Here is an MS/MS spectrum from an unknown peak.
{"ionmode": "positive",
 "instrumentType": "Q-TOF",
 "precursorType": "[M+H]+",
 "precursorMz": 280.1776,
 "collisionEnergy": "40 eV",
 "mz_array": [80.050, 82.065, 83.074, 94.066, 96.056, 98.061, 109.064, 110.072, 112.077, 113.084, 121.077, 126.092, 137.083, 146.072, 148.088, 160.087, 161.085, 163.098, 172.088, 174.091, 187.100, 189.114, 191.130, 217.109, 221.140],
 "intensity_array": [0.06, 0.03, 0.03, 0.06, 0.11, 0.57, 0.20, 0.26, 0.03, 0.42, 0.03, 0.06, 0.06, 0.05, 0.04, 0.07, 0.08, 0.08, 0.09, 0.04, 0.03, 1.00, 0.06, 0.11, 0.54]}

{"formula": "C13H21N5O2", "smiles": "c1cc(N)nc(CN2CCCC2(COC)C(=O)NC)n1", "name": "1-[(4-aminopyrimidin-2-yl)methyl]-2-(methoxymethyl)-N-methylpyrrolidine-2-carboxamide"}
